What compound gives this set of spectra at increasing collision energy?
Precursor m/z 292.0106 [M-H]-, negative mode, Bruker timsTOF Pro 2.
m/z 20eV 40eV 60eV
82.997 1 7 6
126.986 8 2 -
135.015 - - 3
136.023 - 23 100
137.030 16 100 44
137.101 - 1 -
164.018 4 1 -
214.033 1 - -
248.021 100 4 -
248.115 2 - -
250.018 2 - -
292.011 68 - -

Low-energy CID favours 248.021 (C12H10NOS2-), whereas high-energy CID favours 136.023 (C7H6NS-).
Main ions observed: 248.021 C12H10NOS2-; 137.030 C7H7NS-; 136.023 C7H6NS-
Give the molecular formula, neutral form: C13H11NO3S2
Inferred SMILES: O=C(Nc1sc2c(c1C(=O)O)CCC2)c1ccsc1
